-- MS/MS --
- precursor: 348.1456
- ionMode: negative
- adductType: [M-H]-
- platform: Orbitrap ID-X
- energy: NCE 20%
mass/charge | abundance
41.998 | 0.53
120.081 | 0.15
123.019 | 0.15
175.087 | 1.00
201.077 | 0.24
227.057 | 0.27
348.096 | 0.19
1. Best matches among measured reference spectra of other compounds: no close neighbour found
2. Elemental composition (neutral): C19H19N5O2
3. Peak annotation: 227.057 C11H7N4O2-, 201.077 C10H9N4O-, 175.087 C10H11N2O-, 120.081 C8H10N-, 41.998 CNO-
4. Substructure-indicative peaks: 41.998 = cyanate
5. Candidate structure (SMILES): Cc1ccc(NC(=O)N2CC(c3nc(-c4cccnc4)no3)C2)cc1C
